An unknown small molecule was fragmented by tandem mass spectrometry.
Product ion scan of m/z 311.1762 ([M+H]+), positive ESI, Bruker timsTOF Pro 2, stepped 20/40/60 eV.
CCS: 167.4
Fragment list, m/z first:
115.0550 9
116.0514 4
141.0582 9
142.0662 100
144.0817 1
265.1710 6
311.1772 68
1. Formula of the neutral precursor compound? C19H22N2O2
2. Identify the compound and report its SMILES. O=C(O)C1CC2CCCCC2N1Cc1cccc2cccnc12
